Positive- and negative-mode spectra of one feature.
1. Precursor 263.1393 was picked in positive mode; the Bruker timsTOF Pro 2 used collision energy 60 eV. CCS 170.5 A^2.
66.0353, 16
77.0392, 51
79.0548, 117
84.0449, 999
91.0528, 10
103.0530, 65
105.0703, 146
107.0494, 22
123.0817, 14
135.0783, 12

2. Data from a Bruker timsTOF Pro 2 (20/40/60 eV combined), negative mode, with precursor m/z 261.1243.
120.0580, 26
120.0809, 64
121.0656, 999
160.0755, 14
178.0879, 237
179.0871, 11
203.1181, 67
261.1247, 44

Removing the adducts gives 262.1320 from 263.1393 as [M+H]+, 262.1316 from 261.1243 as [M-H]-.
FORMULA	C14H18N2O3
FRAGMENTS	from the [M-H]- precursor, 203.1181 C12H15N2O-; 178.0879 C10H12NO2-; 121.0656 C8H9O-; 120.0809 C8H10N-
SMILES	Cc1cccc(C)c1OCC(=O)NC1CNC(=O)C1
